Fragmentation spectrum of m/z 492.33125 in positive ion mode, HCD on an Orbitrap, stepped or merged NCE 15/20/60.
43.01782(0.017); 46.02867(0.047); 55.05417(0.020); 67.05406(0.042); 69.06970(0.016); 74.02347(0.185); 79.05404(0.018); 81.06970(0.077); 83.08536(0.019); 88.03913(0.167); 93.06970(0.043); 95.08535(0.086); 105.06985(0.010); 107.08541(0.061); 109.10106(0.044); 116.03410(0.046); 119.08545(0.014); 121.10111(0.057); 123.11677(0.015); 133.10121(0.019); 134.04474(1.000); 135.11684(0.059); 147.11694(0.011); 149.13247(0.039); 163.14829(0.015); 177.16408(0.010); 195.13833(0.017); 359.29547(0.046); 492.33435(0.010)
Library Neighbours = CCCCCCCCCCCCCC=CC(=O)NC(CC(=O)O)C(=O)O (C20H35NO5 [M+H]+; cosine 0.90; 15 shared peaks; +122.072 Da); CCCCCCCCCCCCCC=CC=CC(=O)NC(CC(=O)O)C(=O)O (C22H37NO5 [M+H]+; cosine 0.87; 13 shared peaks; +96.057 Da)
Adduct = [M+H]+
Candidate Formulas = C28H45NO6 (-1.5 ppm), C26H44F3NO4 (+3.5 ppm), C25H46FNO7 (-3.8 ppm); 29 CHNOPSFCl formulas within 5 ppm
Formula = C28H45NO6
Smiles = CC(CCC(=O)O)C1CCC2C3CCC4CC(OC(=O)C(N)CC(=O)O)CCC4(C)C3CCC12C
Name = alpha-2,3-sialyltransferase-IN-1
